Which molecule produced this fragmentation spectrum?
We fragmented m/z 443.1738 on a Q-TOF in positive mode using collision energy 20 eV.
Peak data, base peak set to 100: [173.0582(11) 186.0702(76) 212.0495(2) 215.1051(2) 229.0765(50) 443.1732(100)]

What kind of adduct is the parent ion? [M+H]+. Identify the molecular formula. C20H25F3N4O2S. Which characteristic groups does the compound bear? urea, benzene ring, trifluoromethyl. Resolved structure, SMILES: C1COCCC1c1nnc(NC(=O)NC(CC(C)C)c2cccc(C(F)(F)F)c2)s1.
